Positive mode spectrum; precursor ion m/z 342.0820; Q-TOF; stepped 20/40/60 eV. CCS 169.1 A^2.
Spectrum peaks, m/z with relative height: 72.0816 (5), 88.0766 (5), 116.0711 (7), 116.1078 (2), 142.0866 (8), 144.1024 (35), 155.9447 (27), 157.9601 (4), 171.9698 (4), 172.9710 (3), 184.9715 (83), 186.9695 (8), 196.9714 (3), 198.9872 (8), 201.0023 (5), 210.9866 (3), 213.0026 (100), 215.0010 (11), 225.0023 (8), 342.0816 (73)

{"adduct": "[M+H]+", "formula": "C14H20BrN3O2", "smiles": "O(CC)C(=O)CN1CCCN(c2ccc(Br)cn2)CC1", "name": "ethyl 2-[4-(5-bromopyridin-2-yl)-1,4-diazepan-1-yl]acetate"}
